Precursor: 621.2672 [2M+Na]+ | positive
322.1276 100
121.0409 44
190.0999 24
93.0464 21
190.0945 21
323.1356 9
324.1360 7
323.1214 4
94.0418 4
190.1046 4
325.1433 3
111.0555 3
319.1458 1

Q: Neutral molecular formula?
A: C15H17N5O2
Q: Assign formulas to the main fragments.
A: 322.1276 C15H17N5NaO2+, 190.0945 C8H13N3NaO+, 121.0409 C6H5N2O+, 94.0418 C4H4N3+, 93.0464 C5H5N2+
Q: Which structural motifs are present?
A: amide, pyrrolidine
Q: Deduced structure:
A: Cc1cnc(C(=O)N2CCCC2c2noc(C3CC3)n2)cn1
Q: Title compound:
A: 2-[2-(5-cyclopropyl-1,2,4-oxadiazol-3-yl)pyrrolidine-1-carbonyl]-5-methylpyrazine
Q: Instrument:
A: Bruker timsTOF Pro 2
Q: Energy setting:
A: 60 eV
Q: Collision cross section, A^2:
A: 248.1
